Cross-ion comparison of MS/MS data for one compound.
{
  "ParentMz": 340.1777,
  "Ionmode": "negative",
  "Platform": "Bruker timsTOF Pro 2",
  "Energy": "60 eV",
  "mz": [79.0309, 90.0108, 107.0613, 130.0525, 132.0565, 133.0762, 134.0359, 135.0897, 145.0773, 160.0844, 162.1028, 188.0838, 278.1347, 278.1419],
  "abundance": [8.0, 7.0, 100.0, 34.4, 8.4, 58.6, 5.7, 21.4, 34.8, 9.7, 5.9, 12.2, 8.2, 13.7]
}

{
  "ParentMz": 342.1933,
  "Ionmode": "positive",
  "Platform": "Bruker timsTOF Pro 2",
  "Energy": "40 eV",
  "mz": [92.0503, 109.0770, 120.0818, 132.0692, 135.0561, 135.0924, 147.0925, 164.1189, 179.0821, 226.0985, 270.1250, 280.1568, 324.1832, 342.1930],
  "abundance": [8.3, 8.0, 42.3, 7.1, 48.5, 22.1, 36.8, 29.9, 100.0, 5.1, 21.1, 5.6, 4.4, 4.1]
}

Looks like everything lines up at 341.1850 from 340.1777 as [M-H]-, 341.1860 from 342.1933 as [M+H]+ neutral.
Question: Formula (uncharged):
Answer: C18H23N5O2
Question: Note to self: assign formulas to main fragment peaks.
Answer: from the [M+H]+ precursor, 179.0821 C9H11N2O2+; 164.1189 C9H14N3+; 147.0925 C9H11N2+; 135.0561 C7H7N2O+; 120.0818 C8H10N+
Question: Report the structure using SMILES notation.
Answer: CCc1ncc2c(n1)CCN(C(=O)c1n[nH]c3c1CC(C)OC3C)C2
